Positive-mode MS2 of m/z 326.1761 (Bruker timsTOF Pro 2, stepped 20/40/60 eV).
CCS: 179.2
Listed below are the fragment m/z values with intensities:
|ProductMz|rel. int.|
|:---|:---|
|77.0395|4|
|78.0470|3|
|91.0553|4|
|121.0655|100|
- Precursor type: [M+H]+
- Which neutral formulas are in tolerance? C17H24FNO4 (-0.3 ppm), C20H23NO3 (+3.2 ppm), C15H29F2NS2 (-6.5 ppm); 28 CHNOPSFCl formulas within 10 ppm
- Based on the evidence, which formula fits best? C20H23NO3
- Key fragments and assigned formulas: 121.0655 C8H9O+, 91.0553 C7H7+, 78.0470 C6H6+, 77.0395 C6H5+
- Moieties: amide, phenol, methoxy, benzene ring
- Propose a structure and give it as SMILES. COc1ccc(CN(C(=O)CCc2ccccc2O)C2CC2)cc1
